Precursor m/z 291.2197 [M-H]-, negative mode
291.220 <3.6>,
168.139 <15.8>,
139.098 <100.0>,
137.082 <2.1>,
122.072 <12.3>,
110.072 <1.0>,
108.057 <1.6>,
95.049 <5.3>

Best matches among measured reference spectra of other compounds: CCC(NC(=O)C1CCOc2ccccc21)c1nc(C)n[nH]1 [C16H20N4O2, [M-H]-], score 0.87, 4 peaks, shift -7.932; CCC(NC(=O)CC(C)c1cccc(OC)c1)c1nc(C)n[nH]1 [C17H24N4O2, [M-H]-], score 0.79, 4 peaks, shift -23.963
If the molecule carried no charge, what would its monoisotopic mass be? 292.2263
Which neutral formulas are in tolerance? C13H29FN4O2 (-1.6 ppm), C16H28N4O (+2.3 ppm), C15H32O5 (+6.9 ppm); 7 CHNOPSFCl formulas within 10 ppm
Give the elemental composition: C16H28N4O
Fragment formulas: 168.139 C10H18NO-; 139.098 C6H11N4-; 122.072 C6H8N3-; 95.049 C6H7O-
Proposed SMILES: Cc1nc(CCCNC(=O)C2CCC(C(C)C)CC2)n[nH]1
Which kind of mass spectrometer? Bruker timsTOF Pro 2
Energy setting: 40 eV
CCS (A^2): 177.1
